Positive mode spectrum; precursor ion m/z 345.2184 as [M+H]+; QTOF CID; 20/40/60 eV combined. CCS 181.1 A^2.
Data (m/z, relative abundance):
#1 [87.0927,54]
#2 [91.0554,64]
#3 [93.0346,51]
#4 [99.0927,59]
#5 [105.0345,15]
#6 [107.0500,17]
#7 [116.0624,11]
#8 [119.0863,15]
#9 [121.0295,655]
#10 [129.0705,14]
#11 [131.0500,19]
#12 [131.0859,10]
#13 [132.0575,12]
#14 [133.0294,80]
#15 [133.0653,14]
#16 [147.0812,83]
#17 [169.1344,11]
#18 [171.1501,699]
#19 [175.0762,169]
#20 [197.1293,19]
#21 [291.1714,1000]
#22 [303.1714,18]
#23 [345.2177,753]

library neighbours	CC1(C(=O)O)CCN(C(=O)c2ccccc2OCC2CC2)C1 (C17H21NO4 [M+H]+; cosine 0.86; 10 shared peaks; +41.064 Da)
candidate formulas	C20H28N2O3 (+3.3 ppm), C18H30F2N2S (+3.9 ppm), C15H28F4N2O2 (+7.1 ppm), C17H29F5O (-7.9 ppm), C25H28O (-8.4 ppm); 26 CHNOPSFCl formulas within 10 ppm
formula	C20H28N2O3
fragments	291.1714 C16H23N2O3+; 171.1501 C9H19N2O+; 121.0295 C7H5O2+
rdbe	8
smiles	O=C(c1ccccc1OCC1CC1)N1CCN(C2CCOCC2)CC1
